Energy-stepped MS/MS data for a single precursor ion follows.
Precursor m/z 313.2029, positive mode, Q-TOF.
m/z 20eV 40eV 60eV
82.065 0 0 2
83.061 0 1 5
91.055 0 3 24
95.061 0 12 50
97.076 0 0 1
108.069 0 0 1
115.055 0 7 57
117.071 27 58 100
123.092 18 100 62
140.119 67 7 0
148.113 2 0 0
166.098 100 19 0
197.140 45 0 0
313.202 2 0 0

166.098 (C8H12N3O+) dominates at low energy and 117.071 (C9H9+) at high energy.
1. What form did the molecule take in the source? [M+H]+
2. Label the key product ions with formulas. 197.140 C9H17N4O+; 166.098 C8H12N3O+; 140.119 C7H14N3+; 123.092 C7H11N2+; 117.071 C9H9+; 115.055 C9H7+; 95.061 C5H7N2+; 91.055 C7H7+
3. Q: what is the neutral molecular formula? C18H24N4O
4. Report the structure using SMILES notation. Cc1cc(CC(C)NC(=O)N(C)C2CCc3ccccc32)n[nH]1
